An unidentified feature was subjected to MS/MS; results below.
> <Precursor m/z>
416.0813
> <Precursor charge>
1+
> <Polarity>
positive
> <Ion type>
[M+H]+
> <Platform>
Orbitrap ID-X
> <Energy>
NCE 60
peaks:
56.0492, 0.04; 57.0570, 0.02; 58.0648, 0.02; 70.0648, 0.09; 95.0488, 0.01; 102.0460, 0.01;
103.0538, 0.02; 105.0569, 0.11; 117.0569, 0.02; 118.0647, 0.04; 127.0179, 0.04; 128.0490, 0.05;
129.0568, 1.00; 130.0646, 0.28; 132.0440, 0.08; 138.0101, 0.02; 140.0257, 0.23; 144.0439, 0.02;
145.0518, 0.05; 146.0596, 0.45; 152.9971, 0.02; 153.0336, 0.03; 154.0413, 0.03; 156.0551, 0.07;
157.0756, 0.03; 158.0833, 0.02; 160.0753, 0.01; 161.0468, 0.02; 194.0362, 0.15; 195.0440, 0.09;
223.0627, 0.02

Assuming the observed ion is [M+H]+, M is 416.0813 - 1.0073 = 415.0740 Da.
Formula: C20H18ClN3O3S, -4.1 ppm, RDBE 13 (one of 114 candidates at 5 ppm).
Peak-by-peak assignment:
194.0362 C10H9ClNO+, loss of C10H10N2O2S
146.0596 C9H8NO+, loss of C11H11ClN2O2S
140.0257 C7H7ClN+, loss of C13H12N2O3S
132.0440 C8H6NO+, loss of C12H13ClN2O2S
130.0646 C9H8N+, loss of C11H11ClN2O3S
129.0568 C9H7N+, loss of C11H12ClN2O3S
105.0569 C7H7N+, loss of C13H12ClN2O3S
70.0648 C4H8N+, loss of C16H11ClN2O3S; pyrrolinium (proline/pyrrolidine immonium)
56.0492 C3H6N+, loss of C17H13ClN2O3S
Conclusion: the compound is CN(C1CCN(c2ccccc2Cl)C1=O)S(=O)(=O)c1cccc2cnccc12, formula C20H18ClN3O3S.
